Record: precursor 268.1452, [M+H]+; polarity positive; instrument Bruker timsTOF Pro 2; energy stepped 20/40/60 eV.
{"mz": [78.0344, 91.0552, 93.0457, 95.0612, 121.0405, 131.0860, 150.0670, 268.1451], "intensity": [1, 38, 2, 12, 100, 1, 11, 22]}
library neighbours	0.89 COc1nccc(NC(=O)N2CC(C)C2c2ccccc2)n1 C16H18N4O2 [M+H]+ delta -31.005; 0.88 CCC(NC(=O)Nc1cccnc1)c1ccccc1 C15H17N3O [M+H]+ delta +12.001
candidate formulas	C13H18FN3O2 (-1.4 ppm), C16H17N3O (+2.9 ppm), C10H19F2N3O3 (-5.7 ppm), C9H14FN9 (+8.6 ppm); 12 CHNOPSFCl formulas within 10 ppm
formula	C16H17N3O
fragments	150.0670 C7H8N3O+; 121.0405 C6H5N2O+; 95.0612 C5H7N2+; 91.0552 C7H7+
smiles	CC1CN(C(=O)Nc2ccncc2)C1c1ccccc1
